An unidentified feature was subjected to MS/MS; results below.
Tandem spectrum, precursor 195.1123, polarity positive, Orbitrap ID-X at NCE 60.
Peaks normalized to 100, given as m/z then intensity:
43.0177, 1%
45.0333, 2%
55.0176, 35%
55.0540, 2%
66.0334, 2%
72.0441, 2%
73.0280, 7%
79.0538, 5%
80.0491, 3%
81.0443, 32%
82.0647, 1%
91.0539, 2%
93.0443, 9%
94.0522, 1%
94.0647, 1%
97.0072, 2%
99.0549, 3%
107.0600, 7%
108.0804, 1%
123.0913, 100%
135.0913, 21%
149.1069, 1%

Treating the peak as [M+H]+ leaves a neutral of 195.1123 - 1.0073 = 194.1050 Da.
Exam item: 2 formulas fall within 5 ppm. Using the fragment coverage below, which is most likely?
C5H15ClN6 +1.8 ppm, 1%
C10H14N2O2 -2.6 ppm, 99%
Flag: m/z 123.0913 has no C5H15ClN6-derived formula; C10H14N2O2 gives C7H11N2+.
C10H14N2O2 accounts for the largest share of fragment intensity and is selected (-2.6 ppm, RDBE 5).
Identify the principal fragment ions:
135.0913 C8H11N2+, loss of acetic acid (C2H4O2)
123.0913 C7H11N2+, loss of C3H4O2
93.0443 C5H5N2+, loss of C5H10O2
81.0443 C4H5N2+, loss of C6H10O2
55.0176 C3H3O+, loss of C7H12N2O
Confirmed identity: 3-(4,5,6,7-tetrahydro-1H-indazol-1-yl)propanoic acid, C10H14N2O2, c12cnn(CCC(=O)O)c1CCCC2
